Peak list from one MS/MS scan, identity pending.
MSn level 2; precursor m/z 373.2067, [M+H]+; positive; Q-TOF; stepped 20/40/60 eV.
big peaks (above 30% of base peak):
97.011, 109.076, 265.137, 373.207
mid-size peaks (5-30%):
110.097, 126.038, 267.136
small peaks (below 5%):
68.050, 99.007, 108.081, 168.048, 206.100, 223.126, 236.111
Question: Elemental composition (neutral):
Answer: C20H28N4OS
Question: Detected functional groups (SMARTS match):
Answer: amide; tertiary amine; piperidine; thiophene; pyrazole
Question: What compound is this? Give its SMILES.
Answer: C1(N(Cc2ccsc2)C(C)=O)CC12CCN(Cc1c(C)n[nH]c1C)CC2
